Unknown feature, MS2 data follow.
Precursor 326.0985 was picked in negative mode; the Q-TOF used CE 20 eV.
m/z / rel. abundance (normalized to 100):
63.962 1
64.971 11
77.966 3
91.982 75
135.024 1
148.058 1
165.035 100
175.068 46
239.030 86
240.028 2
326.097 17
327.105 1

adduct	[M-H]-
neutral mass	327.1053
precursor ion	C14H17FN3O3S-
fragments	239.030 C10H8FN2O2S-, 175.068 C10H8FN2-, 91.982 CH2NO2S-, 64.971 HO2S-
neutral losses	C4H9NO (morpholine) to 239.030
formula	C14H18FN3O3S
rdbe	7
groups	sulfonamide; benzene ring; indole; morpholine; aryl fluoride
smiles	O=S(=O)(NCCc1c[nH]c2cc(F)ccc12)N1CCOCC1
